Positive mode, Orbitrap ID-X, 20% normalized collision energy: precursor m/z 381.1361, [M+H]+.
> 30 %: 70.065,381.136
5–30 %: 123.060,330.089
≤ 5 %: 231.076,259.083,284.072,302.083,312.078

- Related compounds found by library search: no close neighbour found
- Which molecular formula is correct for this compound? C20H17FN4O3
- Annotated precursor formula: C20H18FN4O3+
- Which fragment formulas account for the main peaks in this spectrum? 330.089 C19H12N3O3+; 312.078 C16H11FN3O3+; 259.083 C12H11N4O3+; 123.060 C8H8F+; 70.065 C4H8N+
- Which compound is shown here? Tulrampator
- Structure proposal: O=C1c2cc3nnn(CCc4cccc(F)c4)c(=O)c3cc2OCN1C1CC1
